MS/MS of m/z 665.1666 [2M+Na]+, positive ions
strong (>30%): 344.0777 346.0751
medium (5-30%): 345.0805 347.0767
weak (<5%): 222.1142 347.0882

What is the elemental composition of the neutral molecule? C15H16ClN3O3. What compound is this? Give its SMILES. O=C(c1ccn(-c2cccc(Cl)c2)n1)N1CC(O)CC1CO. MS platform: Bruker timsTOF Pro 2. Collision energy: stepped 20/40/60 eV. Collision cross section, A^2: 246.2.
